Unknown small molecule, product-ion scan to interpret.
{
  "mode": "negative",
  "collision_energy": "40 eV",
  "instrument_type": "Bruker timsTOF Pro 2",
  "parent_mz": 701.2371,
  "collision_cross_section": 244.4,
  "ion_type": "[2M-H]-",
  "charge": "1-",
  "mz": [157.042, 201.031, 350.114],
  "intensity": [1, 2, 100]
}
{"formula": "C19H17N3O4", "smiles": "O=C(Cn1c(=O)[nH]c2ccccc2c1=O)N1CCc2ccc(O)cc2C1"}
